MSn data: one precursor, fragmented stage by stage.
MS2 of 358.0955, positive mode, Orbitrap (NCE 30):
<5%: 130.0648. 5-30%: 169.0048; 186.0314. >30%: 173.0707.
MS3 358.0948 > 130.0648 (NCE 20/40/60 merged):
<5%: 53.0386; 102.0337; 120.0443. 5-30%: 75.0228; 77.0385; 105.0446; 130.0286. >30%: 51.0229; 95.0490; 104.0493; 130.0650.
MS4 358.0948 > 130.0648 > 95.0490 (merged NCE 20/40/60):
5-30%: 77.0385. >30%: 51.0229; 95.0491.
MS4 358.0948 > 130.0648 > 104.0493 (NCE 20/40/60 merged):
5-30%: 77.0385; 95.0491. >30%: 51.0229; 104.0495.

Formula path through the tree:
C18H17ClN3O3+ -(C9H9ClN2O3)-> C9H8N+ -(C2H2)-> C7H6N+
Adduct: [M+H]+
Which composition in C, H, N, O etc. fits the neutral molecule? C18H16ClN3O3
Elucidated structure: Clc1cc(OC)cc(C(=O)NCCc2nnc(-c3ccccc3)o2)c1
